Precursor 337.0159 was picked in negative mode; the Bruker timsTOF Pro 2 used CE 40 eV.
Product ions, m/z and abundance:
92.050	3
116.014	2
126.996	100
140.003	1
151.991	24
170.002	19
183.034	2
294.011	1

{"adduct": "[M-H]-", "formula": "C15H12Cl2N2O3", "smiles": "c1ccc(Oc2cccc(Cl)c2C(=O)NCC(N)=O)c(Cl)c1"}
